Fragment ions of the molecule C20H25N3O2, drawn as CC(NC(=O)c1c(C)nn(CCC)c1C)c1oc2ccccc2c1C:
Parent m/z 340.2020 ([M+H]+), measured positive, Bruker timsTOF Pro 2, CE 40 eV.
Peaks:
abundant (30-100%): 97.0762 [C5H9N2+], 123.0557 [C6H7N2O+], 139.1235 [C8H15N2+], 140.0823 [C6H10N3O+], 182.1295 [C9H16N3O+] | less abundant (5-30%): 159.0809 [C11H11O+], 165.1030 [C9H13N2O+]
